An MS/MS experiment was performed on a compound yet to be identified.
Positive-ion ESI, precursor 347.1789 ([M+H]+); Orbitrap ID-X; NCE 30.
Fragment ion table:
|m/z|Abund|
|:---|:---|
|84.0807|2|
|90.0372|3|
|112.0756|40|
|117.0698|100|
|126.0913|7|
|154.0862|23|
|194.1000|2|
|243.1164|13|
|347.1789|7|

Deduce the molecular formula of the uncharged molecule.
C19H26N2O2S
Moieties:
amide; thioether; benzene ring; piperidine
Tentative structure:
CC(=O)N1CCC(C(=O)N2CCSC(c3ccccc3)CC2)CC1
